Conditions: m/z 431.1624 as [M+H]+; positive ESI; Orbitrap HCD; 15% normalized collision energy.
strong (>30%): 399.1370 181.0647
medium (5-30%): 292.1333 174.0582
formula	C22H26N2O5S
smiles	COC1(CNC(=O)C2c3ccccc3Oc3ccccc32)CCN(S(C)(=O)=O)CC1
